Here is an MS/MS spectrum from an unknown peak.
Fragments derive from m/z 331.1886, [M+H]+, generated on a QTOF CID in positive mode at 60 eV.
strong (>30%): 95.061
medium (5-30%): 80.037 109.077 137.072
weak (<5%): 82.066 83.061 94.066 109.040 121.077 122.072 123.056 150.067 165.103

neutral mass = 330.1804
precursor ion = C16H23N6O2+
fragments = 137.072 C7H9N2O+, 95.061 C5H7N2+, 80.037 C4H4N2+
formula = C16H22N6O2
smiles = CN(C)c1cnc(C(=O)NC2CCCOC2c2cnn(C)c2)cn1
